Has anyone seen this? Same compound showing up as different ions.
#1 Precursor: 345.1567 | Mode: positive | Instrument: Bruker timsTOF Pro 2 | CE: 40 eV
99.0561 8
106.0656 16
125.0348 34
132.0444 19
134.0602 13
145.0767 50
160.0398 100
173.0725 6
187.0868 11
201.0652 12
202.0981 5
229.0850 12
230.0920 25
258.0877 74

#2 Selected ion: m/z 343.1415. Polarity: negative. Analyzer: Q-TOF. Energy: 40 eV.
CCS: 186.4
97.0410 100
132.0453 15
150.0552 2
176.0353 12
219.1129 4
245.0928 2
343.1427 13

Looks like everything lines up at 344.1494 from 345.1567 as [M+H]+, 344.1488 from 343.1415 as [M-H]- neutral.
Q: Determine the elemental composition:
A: C17H20N4O4
Q: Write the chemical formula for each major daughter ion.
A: from the [M+H]+ precursor, 258.0877 C13H12N3O3+; 230.0920 C12H12N3O2+; 160.0398 C9H6NO2+; 145.0767 C9H9N2+; 125.0348 C5H5N2O2+
Q: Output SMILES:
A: Cc1ccc(NC(=O)c2c[nH]c(=O)n2C)cc1C(=O)N1CCOCC1
